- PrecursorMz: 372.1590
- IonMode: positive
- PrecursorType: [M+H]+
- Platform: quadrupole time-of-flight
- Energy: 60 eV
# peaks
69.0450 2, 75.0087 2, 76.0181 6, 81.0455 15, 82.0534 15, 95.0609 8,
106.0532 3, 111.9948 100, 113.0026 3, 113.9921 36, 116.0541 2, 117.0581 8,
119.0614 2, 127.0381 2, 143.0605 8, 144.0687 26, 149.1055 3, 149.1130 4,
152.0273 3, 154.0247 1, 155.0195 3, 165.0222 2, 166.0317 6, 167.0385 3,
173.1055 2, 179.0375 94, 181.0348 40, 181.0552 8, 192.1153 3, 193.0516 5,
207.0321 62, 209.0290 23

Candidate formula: C19H22ClN5O. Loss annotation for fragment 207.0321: C9H15N3. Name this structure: 1-{6-chloro-2-ethylimidazo[1,2-a]pyridine-3-carbonyl}-4-[(1H-imidazol-2-yl)methyl]piperidine. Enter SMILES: CCc1nc2ccc(Cl)cn2c1C(=O)N1CCC(Cc2ncc[nH]2)CC1.
